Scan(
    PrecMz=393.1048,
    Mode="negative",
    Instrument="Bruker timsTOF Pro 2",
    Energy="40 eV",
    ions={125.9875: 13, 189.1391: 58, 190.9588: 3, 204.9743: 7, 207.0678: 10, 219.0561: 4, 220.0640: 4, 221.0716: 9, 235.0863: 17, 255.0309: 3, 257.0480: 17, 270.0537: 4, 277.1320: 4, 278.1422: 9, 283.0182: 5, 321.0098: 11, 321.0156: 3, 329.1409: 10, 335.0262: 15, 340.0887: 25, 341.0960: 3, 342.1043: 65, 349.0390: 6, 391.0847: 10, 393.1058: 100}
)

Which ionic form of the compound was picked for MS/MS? [M-H]-. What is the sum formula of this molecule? C19H23ClN2O3S. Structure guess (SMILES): CCCCN1Cc2cccc(NS(=O)(=O)c3cc(OC)ccc3Cl)c2C1.
